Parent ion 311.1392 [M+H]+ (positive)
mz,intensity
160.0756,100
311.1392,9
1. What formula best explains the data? C18H18N2O3
2. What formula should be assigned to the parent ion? C18H19N2O3+
3. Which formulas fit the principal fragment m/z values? 160.0756 C10H10NO+
4. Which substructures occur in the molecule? amide; lactam; benzene ring
5. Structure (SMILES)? C(Oc1ccccc1)C(=O)NC1CC(=O)N(c2ccccc2)C1
6. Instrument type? Orbitrap ID-X
7. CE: 20% (normalized)
